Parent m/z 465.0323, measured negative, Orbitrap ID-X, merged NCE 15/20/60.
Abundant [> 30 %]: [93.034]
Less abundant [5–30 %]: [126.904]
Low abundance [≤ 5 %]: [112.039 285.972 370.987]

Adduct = [M-H]-
Formula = C19H19IN2O4
Precursor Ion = C19H18IN2O4-
Smiles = N(C(=O)C1CC(O)CN1C(=O)Oc1ccccc1)c1ccc(I)cc1C
